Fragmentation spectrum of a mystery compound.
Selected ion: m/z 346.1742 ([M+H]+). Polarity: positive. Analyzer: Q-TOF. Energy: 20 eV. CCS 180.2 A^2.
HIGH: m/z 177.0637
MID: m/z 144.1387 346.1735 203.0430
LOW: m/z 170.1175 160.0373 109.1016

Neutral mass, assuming [M+H]+: 346.1742 - 1.0073 = 345.1669 Da.
We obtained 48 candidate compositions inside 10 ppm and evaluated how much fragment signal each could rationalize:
C16H22F3N3O2 +1.5 ppm, 100%
C14H19N9O2 +2.2 ppm, 100%
C14H27N5OS2 +3.5 ppm, 100%
C18H23N3O4 -5.6 ppm, 100%
C13H23N5O6 +6.1 ppm, 100%
Fragment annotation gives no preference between C16H22F3N3O2 and C14H19N9O2; C16H22F3N3O2 is the formula (+1.5 ppm, RDBE 6).
Peak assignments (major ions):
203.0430 C8H6F3N2O+, loss of C8H17NO
177.0637 C7H8F3N2+, loss of C9H15NO2
144.1387 C8H18NO+, loss of C8H5F3N2O
Interpreted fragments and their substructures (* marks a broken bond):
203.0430 *C(=O)NCc1cccc(C(F)(F)F)n1
177.0637 *NCc1cccc(C(F)(F)F)n1
144.1387 *NC(CO)C1CCCCC1
Assigned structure O=C(NCc1cccc(C(F)(F)F)n1)NC(CO)C1CCCCC1; molecular formula C16H22F3N3O2.
The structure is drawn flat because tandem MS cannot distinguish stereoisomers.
